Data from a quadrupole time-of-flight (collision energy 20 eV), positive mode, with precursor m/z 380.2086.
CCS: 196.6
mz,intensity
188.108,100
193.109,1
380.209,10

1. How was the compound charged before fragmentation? [M+H]+
2. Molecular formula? C21H25N5O2
3. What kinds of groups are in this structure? lactam, secondary amine, benzene ring, pyrazole
4. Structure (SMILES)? Cc1c(-c2cc(CNC(CN3CCCC3=O)c3ccccc3)on2)cnn1C
